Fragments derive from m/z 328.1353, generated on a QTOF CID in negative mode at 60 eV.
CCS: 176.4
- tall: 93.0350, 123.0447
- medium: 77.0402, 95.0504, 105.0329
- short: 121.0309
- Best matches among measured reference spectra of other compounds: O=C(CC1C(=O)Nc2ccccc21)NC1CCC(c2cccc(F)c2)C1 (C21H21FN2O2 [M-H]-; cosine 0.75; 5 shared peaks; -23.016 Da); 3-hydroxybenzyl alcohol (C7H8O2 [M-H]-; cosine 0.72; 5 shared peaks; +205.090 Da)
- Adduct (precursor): [M-H]-
- Candidate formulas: C19H20FNO3 (-0.4 ppm), C11H24FN3O5S (+1.5 ppm), C12H20FN7OS (-2.5 ppm); 43 CHNOPSFCl formulas within 10 ppm
- From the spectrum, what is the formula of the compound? C19H20FNO3
- Output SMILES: OCc1cccc(OC(C)C(=O)NC2(c3ccc(F)cc3)CC2)c1
